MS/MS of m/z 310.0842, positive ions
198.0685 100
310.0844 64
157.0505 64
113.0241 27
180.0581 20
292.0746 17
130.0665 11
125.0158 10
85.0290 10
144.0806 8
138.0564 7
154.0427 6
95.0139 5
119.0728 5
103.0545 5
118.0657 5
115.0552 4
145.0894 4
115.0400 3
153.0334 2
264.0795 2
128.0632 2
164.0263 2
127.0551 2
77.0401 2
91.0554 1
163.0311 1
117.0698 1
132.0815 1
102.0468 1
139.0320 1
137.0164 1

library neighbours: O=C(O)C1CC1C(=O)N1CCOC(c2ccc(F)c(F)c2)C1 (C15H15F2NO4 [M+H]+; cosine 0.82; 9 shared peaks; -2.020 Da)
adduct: [M+H]+
candidate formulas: C15H16ClNO4 (+0.4 ppm), C9H17ClN5O3P (+3.8 ppm), C10H16ClF4NO3 (+4.7 ppm), C12H13FN5O2P (-7.0 ppm), C10H13F6NO3 (-9.8 ppm); 56 CHNOPSFCl formulas within 10 ppm
formula: C15H16ClNO4
precursor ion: C15H17ClNO4+
fragments: 292.0746 C15H15ClNO3+; 198.0685 C10H13ClNO+; 180.0581 C10H11ClN+; 157.0505 C7H9O4+; 113.0241 C5H5O3+
smiles: O=C(O)C1CC1C(=O)N1CCOC(c2ccccc2Cl)C1
instrument: Bruker timsTOF Pro 2
collision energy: 20/40/60 eV combined
ccs: 169.5
